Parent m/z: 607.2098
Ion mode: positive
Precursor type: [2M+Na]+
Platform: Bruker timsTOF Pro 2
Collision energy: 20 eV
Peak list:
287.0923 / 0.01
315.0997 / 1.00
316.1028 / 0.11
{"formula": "C12H16N6OS"}
